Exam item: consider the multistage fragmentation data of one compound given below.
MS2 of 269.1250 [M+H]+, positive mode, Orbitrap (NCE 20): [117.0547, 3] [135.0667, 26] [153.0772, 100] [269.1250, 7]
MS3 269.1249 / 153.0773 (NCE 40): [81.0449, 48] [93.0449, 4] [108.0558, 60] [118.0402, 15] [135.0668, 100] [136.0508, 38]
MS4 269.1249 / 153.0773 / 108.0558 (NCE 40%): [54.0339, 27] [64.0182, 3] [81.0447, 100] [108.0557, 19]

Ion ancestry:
C11H17N4O4+, minus C5H8O3 gives C6H9N4O+, minus CH3NO gives C5H6N3+
Q: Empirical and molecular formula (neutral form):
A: C11H16N4O4
Q: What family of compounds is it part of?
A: Imidazodiazepines
Q: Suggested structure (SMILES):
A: OCC1OC(n2cnc3c2NC=NCC3O)CC1O
Q: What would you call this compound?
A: pentostatin
Q: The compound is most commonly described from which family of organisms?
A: Streptomycetaceae
